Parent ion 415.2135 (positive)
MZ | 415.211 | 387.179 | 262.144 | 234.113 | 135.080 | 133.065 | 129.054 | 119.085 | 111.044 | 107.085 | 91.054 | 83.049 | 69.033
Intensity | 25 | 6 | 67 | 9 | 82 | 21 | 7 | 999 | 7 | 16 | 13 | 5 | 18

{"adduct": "[M]+", "neutral_mass": "415.2147", "candidate_formulas": "C22H30ClN5O (+0.4 ppm), C17H35F2N3O2S2 (+0.4 ppm), C17H35FNO7P (+1.3 ppm), C27H29NO3 (-1.7 ppm), C24H30FNO4 (-4.4 ppm); 43 CHNOPSFCl formulas within 5 ppm", "formula": "C27H29NO3", "precursor_ion": "C27H29NO3+", "class": "Quinolines and derivatives / Phenylquinolines", "smiles": "CCOC(=O)C1=C(C)NC2=C(C(=O)CC(C)(C)C2)C1c1ccc(-c2ccccc2)cc1", "name": "ITD-1", "instrument": "Orbitrap ID-X", "collision_energy": "NCE 30%"}
